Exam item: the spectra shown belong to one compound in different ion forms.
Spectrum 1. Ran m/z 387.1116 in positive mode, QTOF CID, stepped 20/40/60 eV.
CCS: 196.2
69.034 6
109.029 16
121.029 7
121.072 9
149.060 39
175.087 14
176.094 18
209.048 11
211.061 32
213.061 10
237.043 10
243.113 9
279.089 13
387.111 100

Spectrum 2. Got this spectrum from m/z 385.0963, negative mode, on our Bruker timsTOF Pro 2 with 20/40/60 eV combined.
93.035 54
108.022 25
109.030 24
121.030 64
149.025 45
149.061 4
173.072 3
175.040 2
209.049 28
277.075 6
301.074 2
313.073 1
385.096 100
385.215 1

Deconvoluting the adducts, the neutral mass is 386.1043 from 387.1116 as [M+H]+; 386.1036 from 385.0963 as [M-H]-.
Identify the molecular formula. C20H19ClN2O4
Identify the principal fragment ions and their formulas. from the [M+H]+ precursor, 279.089 C14H16ClN2O2+, 176.094 C10H12N2O+, 175.087 C10H11N2O+, 149.060 C9H9O2+, 109.029 C6H5O2+
Predicted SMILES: CC1Oc2ccccc2OC1C(=O)Nc1ccc(N2CCCC2=O)c(Cl)c1
Assigned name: N-[3-chloro-4-(2-oxopyrrolidin-1-yl)phenyl]-3-methyl-2,3-dihydro-1,4-benzodioxine-2-carboxamide
